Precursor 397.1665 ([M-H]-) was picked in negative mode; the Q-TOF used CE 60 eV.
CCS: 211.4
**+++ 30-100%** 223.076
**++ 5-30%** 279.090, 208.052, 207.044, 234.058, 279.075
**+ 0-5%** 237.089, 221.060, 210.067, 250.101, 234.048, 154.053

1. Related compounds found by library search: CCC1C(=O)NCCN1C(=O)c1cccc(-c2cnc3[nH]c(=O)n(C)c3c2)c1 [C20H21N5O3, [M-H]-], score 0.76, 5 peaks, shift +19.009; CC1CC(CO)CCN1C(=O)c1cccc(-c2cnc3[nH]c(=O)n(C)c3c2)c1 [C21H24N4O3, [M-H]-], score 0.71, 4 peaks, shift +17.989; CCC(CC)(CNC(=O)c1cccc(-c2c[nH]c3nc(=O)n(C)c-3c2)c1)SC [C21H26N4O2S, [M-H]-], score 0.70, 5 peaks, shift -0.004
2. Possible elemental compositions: C14H20F2N10O2 (-0.3 ppm), C24H22N4O2 (-1.3 ppm), C17H28F2O8 (-3.6 ppm), C18H28Cl2N6 (-3.7 ppm), C19H28ClFN4S (+7.7 ppm); 107 CHNOPSFCl formulas within 10 ppm
3. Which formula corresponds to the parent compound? C24H22N4O2
4. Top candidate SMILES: c12cc(-c3cccc(C(=O)NCC4CC4c4ccccc4)c3)cnc1[nH]c(=O)n2C
5. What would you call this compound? 3-{1-methyl-2-oxo-1H,2H,3H-imidazo[4,5-b]pyridin-6-yl}-N-[(2-phenylcyclopropyl)methyl]benzamide
